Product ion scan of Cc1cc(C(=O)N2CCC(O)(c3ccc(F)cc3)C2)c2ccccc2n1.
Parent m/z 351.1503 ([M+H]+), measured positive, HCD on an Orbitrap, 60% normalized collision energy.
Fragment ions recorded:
dominant (above 30% of base peak) at m/z 143.0730 [C10H9N+] 144.0808 [C10H10N+].
intermediate (5-30%) at m/z 147.0678 [C9H9NO+] 172.0760 [C11H10NO+] 175.0631 [C10H9NO2+].
minor (below 5%) at m/z 123.0240 [C7H4FO+] 129.0573 [C9H7N+] 142.0653 [C10H8N+].
